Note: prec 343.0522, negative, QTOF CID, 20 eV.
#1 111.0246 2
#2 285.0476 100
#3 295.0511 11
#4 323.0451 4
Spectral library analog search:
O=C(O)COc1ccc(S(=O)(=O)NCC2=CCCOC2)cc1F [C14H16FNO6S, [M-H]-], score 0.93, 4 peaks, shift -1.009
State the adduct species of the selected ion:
[M-H]-
Deduce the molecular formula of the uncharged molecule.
C12H13FN4O5S
Determine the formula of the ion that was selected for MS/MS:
C12H12FN4O5S-
Can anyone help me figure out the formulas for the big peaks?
323.0451 C12H11N4O5S-, 295.0511 C11H11N4O4S-, 285.0476 C10H10FN4O3S-
Can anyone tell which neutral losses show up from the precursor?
FH (hydrogen fluoride) to 323.0451
Can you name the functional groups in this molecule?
carboxylic acid; sulfonamide; benzene ring; aryl fluoride
Proposed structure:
Cn1ncnc1CNS(=O)(=O)c1ccc(OCC(=O)O)c(F)c1
Identify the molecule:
2-(2-fluoro-4-{[(1-methyl-1H-1,2,4-triazol-5-yl)methyl]sulfamoyl}phenoxy)acetic acid
